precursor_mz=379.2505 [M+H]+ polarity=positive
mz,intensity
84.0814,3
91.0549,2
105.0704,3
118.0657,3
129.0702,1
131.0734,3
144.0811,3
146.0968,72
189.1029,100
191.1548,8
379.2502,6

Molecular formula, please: C23H30N4O
Main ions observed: 191.1548 C12H19N2+; 189.1029 C11H13N2O+; 146.0968 C10H12N+
Report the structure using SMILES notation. Cc1cccc(NC2CCN(C(=O)NCc3ccc4c(n3)CCCC4)CC2)c1
Instrument: Bruker timsTOF Pro 2
Which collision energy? stepped 20/40/60 eV
CCS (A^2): 207.1
